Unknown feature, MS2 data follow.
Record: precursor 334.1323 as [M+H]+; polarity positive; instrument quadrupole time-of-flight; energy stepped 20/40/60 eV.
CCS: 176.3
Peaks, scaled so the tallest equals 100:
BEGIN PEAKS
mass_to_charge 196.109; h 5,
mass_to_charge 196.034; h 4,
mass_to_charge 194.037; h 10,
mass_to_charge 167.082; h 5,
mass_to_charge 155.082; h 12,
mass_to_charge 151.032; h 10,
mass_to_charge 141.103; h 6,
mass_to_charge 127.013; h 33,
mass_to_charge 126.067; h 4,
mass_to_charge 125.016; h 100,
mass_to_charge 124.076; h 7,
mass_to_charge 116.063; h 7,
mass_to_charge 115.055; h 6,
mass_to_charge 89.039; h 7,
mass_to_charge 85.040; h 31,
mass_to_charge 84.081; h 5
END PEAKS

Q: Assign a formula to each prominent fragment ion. 194.037 C10H9ClNO+; 155.082 C7H11N2O2+; 151.032 C9H8Cl+; 125.016 C7H6Cl+; 85.040 C3H5N2O+
Give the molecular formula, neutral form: C17H20ClN3O2
Compute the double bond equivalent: 9
What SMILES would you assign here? Cc1noc(C(C)C)c1NC(=O)N1CCC1c1ccc(Cl)cc1
